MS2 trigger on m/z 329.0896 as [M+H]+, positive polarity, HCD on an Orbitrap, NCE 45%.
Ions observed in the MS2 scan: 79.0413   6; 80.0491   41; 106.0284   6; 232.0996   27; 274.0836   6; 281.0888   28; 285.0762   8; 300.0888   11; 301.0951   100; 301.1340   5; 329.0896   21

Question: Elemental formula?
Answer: C18H11F3N2O
Question: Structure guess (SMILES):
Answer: O=C(C=Cc1ccc2ccc(C(F)(F)F)cc2n1)c1ccncc1
